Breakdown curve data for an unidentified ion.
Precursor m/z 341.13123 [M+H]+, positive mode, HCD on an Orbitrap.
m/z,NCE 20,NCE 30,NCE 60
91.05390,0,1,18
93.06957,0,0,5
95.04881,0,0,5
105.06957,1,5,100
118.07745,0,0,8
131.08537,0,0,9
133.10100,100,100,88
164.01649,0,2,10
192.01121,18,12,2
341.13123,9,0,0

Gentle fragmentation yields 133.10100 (C10H13+) as the main ion, while stronger fragmentation makes 105.06957 (C8H9+) the main ion.
{"fragments": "192.01121 C9H6NO2S+, 133.10100 C10H13+, 105.06957 C8H9+, 91.05390 C7H7+", "formula": "C19H20N2O2S", "smiles": "CC(C)c1ccc(CNC(=O)CSc2nc3ccccc3o2)cc1", "name": "2-(1,3-benzoxazol-2-ylsulfanyl)-N-(4-isopropylbenzyl)acetamide"}
